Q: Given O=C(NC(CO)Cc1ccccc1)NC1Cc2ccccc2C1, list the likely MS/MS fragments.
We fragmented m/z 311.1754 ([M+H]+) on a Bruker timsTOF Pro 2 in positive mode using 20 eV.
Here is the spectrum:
mass/charge|Int.
152.1075|100
117.0704|31
91.0547|14
311.1757|3
134.0970|3
Ion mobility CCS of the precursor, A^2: 173.4
